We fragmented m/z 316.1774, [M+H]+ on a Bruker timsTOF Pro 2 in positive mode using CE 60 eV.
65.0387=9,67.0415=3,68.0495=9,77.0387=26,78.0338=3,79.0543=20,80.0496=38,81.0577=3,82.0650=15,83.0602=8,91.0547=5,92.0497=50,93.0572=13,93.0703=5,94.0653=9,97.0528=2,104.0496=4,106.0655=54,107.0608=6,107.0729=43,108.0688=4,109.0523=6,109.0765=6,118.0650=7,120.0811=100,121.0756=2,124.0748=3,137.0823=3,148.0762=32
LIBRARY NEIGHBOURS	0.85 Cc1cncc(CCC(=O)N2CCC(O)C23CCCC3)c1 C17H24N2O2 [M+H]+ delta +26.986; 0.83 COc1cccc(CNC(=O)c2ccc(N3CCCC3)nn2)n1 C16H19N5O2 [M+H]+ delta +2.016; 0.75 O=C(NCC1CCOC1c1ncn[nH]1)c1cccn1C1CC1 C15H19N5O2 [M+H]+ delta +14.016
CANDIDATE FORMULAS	C11H24F3N5S (-1.0 ppm), C16H21N5O2 (+1.9 ppm), C8H26ClN9S (-6.1 ppm); 24 CHNOPSFCl formulas within 10 ppm
FORMULA	C16H21N5O2
GROUPS	amide; methoxy; pyridine; pyrrolidine
SMILES	COC1CN(C(=O)CCc2cncc(C)c2)CC1c1c[nH]nn1
